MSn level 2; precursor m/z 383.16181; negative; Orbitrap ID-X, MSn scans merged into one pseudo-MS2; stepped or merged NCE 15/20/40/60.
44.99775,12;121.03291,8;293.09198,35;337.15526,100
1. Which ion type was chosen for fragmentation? [M+HCOO]-
2. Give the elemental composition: C20H22N2O3
3. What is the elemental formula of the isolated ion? C21H23N2O5-
4. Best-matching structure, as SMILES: CC(=O)N1CCc2ccc(NC(=O)c3ccc(OC(C)C)cc3)cc21
5. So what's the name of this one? N-(1-acetyl-2,3-dihydro-1H-indol-6-yl)-4-(propan-2-yloxy)benzamide
